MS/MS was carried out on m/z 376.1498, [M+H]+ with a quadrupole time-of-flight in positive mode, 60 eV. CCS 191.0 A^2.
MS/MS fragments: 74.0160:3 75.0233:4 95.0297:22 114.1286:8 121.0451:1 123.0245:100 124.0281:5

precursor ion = C19H23FN3O2S+
formula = C19H22FN3O2S
groups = amide, benzene ring, thiazole, aryl fluoride, long alkyl chain
smiles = O=C(Nc1nc(CC(=O)N2CCCCCCC2)cs1)c1ccccc1F
